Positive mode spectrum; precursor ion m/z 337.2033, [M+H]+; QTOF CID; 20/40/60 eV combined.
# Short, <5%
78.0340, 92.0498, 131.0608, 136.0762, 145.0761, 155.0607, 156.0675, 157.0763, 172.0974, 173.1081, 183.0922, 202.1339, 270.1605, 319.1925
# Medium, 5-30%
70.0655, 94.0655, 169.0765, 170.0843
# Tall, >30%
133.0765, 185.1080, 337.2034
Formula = C20H24N4O
Smiles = CC(CC(=O)N1CCCC1c1nc2ccccc2n1C)n1cccc1
Name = 1-[2-(1-methyl-1H-1,3-benzodiazol-2-yl)pyrrolidin-1-yl]-3-(1H-pyrrol-1-yl)butan-1-one
